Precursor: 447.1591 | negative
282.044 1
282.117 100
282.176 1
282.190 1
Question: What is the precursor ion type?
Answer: [M+HCOO]-
Question: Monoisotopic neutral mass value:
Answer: 402.1613
Question: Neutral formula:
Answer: C21H26N2O4S
Question: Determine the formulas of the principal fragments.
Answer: 282.117 C14H20NO3S-
Question: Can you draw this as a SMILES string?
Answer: Cc1ccc(C)c(S(=O)(=O)NC2CCCC(OC(=O)Nc3ccccc3)C2)c1
Question: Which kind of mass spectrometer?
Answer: Orbitrap ID-X
Question: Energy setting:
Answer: 20% (normalized)
